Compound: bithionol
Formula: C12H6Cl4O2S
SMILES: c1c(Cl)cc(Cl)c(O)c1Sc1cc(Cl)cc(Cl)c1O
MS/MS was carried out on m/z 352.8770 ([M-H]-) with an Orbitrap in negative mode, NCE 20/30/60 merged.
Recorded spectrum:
BEGIN PEAKS
- 124.9794 | 11;
- 160.9559 | 100;
- 191.9201 | 72;
- 194.9168 | 7;
- 316.8993 | 4;
- 352.8758 | 78
END PEAKS
